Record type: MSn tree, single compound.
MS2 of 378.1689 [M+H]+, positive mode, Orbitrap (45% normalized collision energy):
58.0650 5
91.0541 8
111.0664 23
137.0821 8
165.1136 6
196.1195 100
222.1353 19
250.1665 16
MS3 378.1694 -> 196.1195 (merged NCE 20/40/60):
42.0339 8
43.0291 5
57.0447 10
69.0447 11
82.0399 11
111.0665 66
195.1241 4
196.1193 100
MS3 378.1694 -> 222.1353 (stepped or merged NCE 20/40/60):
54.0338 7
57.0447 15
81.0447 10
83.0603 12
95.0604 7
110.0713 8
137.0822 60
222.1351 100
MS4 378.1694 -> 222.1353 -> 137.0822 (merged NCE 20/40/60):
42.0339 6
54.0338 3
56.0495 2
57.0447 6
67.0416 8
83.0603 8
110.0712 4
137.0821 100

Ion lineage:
C18H25ClN5O2+ -(C10H11ClO)-> C8H14N5O+
C18H25ClN5O2+ -(C8H9ClO)-> C10H16N5O+ -(C4H7NO)-> C6H9N4+
Which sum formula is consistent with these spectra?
C18H24ClN5O2
Annotation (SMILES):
CC(C)NC(=O)c1nnc(N2CCC(Oc3ccccc3Cl)CC2)n1C
